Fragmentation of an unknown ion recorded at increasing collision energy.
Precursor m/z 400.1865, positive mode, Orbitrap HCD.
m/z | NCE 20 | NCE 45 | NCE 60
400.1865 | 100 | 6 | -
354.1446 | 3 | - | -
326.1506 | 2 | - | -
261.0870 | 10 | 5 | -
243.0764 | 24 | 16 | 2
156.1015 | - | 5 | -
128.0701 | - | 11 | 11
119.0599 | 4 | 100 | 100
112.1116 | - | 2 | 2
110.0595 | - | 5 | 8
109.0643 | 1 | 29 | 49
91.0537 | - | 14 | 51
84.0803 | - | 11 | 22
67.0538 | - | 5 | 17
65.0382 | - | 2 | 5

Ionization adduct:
[M+H]+
Determine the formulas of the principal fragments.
243.0764 C13H11N2O3+, 128.0701 C6H10NO2+, 109.0643 C7H9O+, 91.0537 C7H7+, 84.0803 C5H10N+, 67.0538 C5H7+
Based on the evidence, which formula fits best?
C21H25N3O5
Please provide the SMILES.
CCOC(=O)C1CCN(C(=O)c2nn(-c3ccc(C)cc3)c(=O)cc2OC)CC1
